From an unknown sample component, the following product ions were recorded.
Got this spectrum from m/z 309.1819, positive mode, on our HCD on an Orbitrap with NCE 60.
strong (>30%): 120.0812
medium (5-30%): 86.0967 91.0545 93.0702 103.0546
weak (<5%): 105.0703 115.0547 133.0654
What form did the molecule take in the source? [M+H]+. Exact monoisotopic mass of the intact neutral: 308.1736. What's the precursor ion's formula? C16H25N2O4+. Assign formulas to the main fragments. 120.0812 C8H10N+; 115.0547 C9H7+; 105.0703 C8H9+; 103.0546 C8H7+; 93.0702 C7H9+; 91.0545 C7H7+; 86.0967 C5H12N+. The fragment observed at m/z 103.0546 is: C8H7+. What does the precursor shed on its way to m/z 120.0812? C8H15NO4. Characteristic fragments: 91.0545 = benzyl/tropylium; 86.0967 = leucine/isoleucine immonium. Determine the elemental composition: C16H24N2O4. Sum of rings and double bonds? 6. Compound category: Peptidomimetics / Hybrid peptides. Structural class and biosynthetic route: Amino acids and Peptides > Small peptides. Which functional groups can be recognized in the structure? carboxylic acid; amide; alcohol; primary amine; benzene ring. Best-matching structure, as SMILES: C(c1ccccc1)C(N)C(O)C(=O)NC(CC(C)C)C(=O)O. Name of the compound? Bestatin.
